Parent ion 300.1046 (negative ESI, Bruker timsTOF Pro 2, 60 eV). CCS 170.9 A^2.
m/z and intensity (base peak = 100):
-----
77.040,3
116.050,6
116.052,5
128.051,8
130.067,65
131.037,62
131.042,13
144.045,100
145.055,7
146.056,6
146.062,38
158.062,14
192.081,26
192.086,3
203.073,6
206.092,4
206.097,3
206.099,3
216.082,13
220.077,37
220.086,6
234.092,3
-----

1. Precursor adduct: [M-H]-
2. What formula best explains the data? C17H16FNO3
3. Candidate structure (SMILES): c1cc(CNC(=O)C(C)c2ccccc2F)cc(C(=O)O)c1
